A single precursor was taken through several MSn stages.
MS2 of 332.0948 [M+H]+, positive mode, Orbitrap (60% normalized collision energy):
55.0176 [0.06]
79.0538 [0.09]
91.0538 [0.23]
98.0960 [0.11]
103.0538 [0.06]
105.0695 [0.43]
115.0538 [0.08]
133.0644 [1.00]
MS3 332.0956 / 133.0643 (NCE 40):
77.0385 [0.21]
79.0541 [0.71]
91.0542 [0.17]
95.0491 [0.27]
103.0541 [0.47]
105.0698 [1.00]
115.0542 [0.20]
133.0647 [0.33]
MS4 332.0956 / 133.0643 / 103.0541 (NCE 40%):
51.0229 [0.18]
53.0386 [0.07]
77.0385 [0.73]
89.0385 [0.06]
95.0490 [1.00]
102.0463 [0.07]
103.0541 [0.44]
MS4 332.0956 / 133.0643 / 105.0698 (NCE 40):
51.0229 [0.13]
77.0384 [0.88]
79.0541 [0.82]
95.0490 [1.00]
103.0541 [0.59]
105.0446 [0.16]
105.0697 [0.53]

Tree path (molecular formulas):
C17H18NO4S+, minus C8H9NO3S gives C9H9O+, minus CH2O gives C8H7+
C17H18NO4S+, minus C8H9NO3S gives C9H9O+, minus CO gives C8H9+
Formula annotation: C17H17NO4S. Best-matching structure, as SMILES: O=C(CC1OCCc2ccccc21)NS(=O)(=O)c1ccccc1.
